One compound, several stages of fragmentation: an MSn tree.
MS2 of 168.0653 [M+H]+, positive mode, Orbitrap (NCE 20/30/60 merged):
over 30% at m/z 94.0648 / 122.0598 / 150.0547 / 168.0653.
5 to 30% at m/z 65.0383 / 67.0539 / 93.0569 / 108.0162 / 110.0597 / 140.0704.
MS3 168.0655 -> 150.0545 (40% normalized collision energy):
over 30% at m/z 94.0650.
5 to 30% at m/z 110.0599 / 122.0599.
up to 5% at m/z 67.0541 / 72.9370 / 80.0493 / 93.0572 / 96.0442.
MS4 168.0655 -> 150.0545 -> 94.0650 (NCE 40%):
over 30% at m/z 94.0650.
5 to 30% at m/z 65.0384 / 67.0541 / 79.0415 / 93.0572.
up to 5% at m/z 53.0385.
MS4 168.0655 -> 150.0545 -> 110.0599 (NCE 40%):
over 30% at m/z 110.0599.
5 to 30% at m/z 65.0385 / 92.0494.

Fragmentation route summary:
C8H10NO3+ -(H2O)-> C8H8NO2+ -(C2O2)-> C6H8N+
C8H10NO3+ -(H2O)-> C8H8NO2+ -(C2O)-> C6H8NO+
Provide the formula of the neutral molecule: C8H9NO3
What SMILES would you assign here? Cc1ccn(CC(=O)O)c(=O)c1
